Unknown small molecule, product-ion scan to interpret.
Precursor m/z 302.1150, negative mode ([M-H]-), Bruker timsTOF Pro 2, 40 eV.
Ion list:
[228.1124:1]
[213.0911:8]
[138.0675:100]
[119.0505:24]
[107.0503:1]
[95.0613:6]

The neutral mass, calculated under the [M-H]- assumption, is 302.1150 + 1.0073 = 303.1223 Da.
formula_candidates=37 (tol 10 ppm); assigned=C15H17N3O4; error=+1.2 ppm; rdbe=9
Going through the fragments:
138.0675 C6H8N3O-, loss of C9H8O3
119.0505 C8H7O-, loss of C7H9N3O3
95.0613 C5H7N2-, loss of C10H9NO4
Annotation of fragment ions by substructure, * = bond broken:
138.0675 *NC(=O)c1cc(C)nn1C
119.0505 *Cc1ccc(OC)c(*)c1
95.0613 *c1cc(C)nn1C
Everything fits c1c(CNC(=O)c2cc(C)nn2C)ccc(OC)c1C(=O)O, a C15H17N3O4 molecule.
